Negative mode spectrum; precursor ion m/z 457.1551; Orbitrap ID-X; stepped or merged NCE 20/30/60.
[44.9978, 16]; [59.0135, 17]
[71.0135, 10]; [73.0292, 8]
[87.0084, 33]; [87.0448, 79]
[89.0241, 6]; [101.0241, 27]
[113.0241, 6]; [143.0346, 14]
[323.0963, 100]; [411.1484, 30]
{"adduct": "[M+HCOO]-", "neutral_mass": "412.1581", "formula": "C16H28O12", "precursor_ion": "C17H29O14-", "neutral_losses": "CH2O2 (formic acid from the adduct) to 411.1484", "class": "Organic oxygen compounds > Organooxygen compounds > Carbohydrates and carbohydrate conjugates", "smiles": "OCC1OC(OC2OC(COC(=O)C(C)C)C(O)C(O)C2O)C(O)C(O)C1O"}
